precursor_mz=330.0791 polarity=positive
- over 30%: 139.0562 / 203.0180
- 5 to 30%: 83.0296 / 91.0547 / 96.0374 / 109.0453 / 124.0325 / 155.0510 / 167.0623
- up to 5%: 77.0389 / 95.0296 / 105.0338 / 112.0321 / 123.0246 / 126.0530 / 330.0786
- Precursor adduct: [M+H]+
- Candidate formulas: C11H14F3NO7 (-1.3 ppm), C12H15F4NO3S (+2.9 ppm), C10H15ClF3N5S (+8.9 ppm); 73 CHNOPSFCl formulas within 10 ppm
- Which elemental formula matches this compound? C12H15F4NO3S
- Which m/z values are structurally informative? 109.0453 = fluorobenzyl, 77.0389 = phenyl
- Top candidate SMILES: COc1ccc(S(=O)(=O)N(C)CCC(F)(F)F)c(C)c1F
- Any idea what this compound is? 3-fluoro-4-methoxy-N,2-dimethyl-N-(3,3,3-trifluoropropyl)benzene-1-sulfonamide
- MS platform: Bruker timsTOF Pro 2
- Which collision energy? stepped 20/40/60 eV
- CCS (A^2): 159.9
